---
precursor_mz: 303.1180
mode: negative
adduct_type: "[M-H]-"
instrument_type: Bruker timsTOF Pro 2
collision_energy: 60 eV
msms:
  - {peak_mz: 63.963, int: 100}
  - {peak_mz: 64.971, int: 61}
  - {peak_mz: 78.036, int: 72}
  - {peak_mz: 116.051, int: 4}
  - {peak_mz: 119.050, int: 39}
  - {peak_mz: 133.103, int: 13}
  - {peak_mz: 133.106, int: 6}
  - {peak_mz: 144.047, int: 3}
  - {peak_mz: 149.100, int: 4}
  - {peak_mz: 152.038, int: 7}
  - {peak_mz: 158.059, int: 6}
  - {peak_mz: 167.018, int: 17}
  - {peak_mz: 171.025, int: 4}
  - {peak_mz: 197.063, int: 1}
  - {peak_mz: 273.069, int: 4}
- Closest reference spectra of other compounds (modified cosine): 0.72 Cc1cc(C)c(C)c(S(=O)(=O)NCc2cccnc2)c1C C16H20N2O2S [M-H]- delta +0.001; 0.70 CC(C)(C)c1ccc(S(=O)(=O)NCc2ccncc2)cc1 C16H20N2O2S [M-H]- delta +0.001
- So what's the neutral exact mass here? 304.1245
- What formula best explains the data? C16H20N2O2S
- Fragment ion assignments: 273.069 C14H13N2O2S-, 167.018 C8H7O2S-, 144.047 C6H10NOS-, 133.103 C10H13-, 78.036 C5H4N-, 64.971 HO2S-, 63.963 O2S-
- Anyone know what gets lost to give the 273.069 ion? C2H6
- Total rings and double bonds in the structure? 8
- Compound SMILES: CCC(C)c1ccc(S(=O)(=O)NCc2ccncc2)cc1
